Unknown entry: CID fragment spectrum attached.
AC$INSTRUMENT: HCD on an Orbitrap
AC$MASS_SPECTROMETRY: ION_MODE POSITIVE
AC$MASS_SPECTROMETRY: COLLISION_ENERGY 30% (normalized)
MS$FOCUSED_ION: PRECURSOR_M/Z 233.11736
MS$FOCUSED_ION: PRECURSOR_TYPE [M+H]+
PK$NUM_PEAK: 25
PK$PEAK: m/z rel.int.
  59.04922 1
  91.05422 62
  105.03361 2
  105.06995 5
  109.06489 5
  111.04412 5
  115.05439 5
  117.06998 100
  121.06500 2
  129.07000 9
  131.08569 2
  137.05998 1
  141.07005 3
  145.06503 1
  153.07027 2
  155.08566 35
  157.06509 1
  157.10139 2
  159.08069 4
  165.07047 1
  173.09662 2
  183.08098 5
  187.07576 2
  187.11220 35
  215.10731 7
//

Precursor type [M+H]+; M(neutral) = 233.11736 - 1.0073 = 232.1101 Da.
We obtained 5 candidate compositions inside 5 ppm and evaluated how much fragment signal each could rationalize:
C14H16O3 +0.6 ppm, 97%
C12H18F2S +1.5 ppm, 22%
C7H16N6OS -2.4 ppm, 25%
C7H16N6OS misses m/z 117.06998; C14H16O3 gets it as C9H9+.
Preferred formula C14H16O3 -- +0.6 ppm, RDBE 7, strongest fragment support.
Subformula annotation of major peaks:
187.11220 C13H15O+, loss of formic acid (or H2O + CO) (CH2O2)
155.08566 C12H11+, loss of C2H6O3
129.07000 C10H9+, loss of C4H8O3
117.06998 C9H9+, loss of C5H8O3
91.05422 C7H7+, loss of C7H10O3; benzyl/tropylium
Substructure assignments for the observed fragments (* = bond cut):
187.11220 *C=C(CC(*)CCc1ccccc1)OC
129.07000 *CC(*)CCc1ccccc1
117.06998 *C(*)CCc1ccccc1
91.05422 *Cc1ccccc1
Which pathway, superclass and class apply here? Shikimates and Phenylpropanoids > Styrylpyrones > Kavalactones and derivatives
Natural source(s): Piper methysticum, Piper majusculum
So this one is Dihydrokavain, C14H16O3, with SMILES COC1=CC(=O)OC(CCc2ccccc2)C1.
